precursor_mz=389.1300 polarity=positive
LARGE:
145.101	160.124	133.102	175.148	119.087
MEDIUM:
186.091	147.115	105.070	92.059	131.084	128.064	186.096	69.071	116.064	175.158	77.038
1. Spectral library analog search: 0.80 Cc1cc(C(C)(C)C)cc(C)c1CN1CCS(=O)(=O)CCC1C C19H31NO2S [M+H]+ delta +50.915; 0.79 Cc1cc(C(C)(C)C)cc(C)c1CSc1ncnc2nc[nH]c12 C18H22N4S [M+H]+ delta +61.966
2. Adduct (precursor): [M+K]+
3. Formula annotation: C18H26N2O3S
4. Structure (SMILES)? Cc1nnc(C(C)S(=O)(=O)Cc2c(C)cc(C(C)(C)C)cc2C)o1
5. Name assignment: 2-{1-[(4-tert-butyl-2,6-dimethylphenyl)methanesulfonyl]ethyl}-5-methyl-1,3,4-oxadiazole
6. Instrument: Bruker timsTOF Pro 2
7. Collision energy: 60 eV
8. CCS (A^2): 190.0
